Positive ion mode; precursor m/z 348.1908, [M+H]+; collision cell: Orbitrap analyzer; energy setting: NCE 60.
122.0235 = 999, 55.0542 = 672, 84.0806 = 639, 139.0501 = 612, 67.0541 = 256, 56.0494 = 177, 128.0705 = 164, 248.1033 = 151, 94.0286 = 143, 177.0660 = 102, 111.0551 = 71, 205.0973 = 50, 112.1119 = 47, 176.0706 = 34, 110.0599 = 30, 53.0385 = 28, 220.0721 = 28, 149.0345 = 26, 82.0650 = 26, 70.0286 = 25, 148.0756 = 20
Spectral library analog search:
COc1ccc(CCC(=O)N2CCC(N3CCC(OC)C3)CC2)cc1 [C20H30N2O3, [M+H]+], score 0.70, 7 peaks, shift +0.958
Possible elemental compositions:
C13H26ClN7O2 (-0.4 ppm), C18H25N3O4 (-2.8 ppm), C14H21N9O2 (+4.9 ppm); 18 CHNOPSFCl formulas within 5 ppm
Composition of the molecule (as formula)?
C18H25N3O4
Interpreted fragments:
139.0501 C6H7N2O2+, 122.0235 C6H4NO2+, 84.0806 C5H10N+, 67.0541 C5H7+, 55.0542 C4H7+
SMILES:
CCOC(=O)N1CCC(NC(=O)c2ccnc(OCC3CC3)c2)CC1
